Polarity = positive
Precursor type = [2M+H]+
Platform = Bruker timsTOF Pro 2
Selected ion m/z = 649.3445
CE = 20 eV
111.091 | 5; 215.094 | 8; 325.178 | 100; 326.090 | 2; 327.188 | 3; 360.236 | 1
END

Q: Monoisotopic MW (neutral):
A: 324.1699
Q: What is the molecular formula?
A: C17H20N6O
Q: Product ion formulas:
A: 325.178 C17H21N6O+; 215.094 C11H11N4O+; 111.091 C6H11N2+
Q: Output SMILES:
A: Cc1nn(C)c(C)c1C1C(Nc2ccc(C#N)cn2)CC(=O)N1C
Q: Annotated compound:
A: 6-{[(2S,3R)-1-methyl-5-oxo-2-(1,3,5-trimethyl-1H-pyrazol-4-yl)pyrrolidin-3-yl]amino}pyridine-3-carbonitrile
